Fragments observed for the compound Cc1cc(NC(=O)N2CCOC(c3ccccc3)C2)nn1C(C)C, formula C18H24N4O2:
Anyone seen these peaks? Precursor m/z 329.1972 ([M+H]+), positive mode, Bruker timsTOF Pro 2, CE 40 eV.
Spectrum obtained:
small, 0-5%: 117.070 [C9H9+], 131.073 [C9H9N+]
medium, 5-30%: 91.055 [C7H7+], 105.070 [C8H9+], 118.066 [C8H8N+], 119.073 [C8H9N+], 120.081 [C8H10N+], 129.070 [C10H9+], 146.097 [C10H12N+], 166.098 [C8H12N3O+]
large, 30-100%: 124.051 [C5H6N3O+], 164.107 [C10H14NO+]
